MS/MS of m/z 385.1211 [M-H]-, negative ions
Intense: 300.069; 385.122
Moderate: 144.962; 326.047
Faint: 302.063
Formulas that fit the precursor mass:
C11H22N4O11 (-0.3 ppm), C17H24Cl2N4O2 (+1.9 ppm), C24H19FN2S (+8.0 ppm); 142 CHNOPSFCl formulas within 10 ppm
What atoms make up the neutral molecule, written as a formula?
C17H24Cl2N4O2
Proposed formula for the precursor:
C17H23Cl2N4O2-
Which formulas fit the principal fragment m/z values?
326.047 C14H14Cl2N3O2-, 300.069 C13H16Cl2N3O-, 144.962 C6H3Cl2-
In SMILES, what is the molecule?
CC(C)NC(=O)NCCN1CCC(NC(=O)c2cc(Cl)cc(Cl)c2)C1
MS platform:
Bruker timsTOF Pro 2
Collision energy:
20/40/60 eV combined
Collision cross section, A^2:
187.8
